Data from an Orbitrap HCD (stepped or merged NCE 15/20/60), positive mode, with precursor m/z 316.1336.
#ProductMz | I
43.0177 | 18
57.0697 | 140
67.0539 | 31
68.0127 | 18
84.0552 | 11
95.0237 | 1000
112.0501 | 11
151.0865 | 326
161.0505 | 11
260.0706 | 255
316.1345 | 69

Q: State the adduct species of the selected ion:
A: [M+H]+
Q: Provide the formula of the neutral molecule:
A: C13H21N3O4S
Q: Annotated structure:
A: n1cc(C(=O)NS(=O)(=O)C2CCCOC2)cn1C(C)(C)C
Q: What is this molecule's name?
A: 1-tert-butyl-N-(oxane-3-sulfonyl)-1H-pyrazole-4-carboxamide
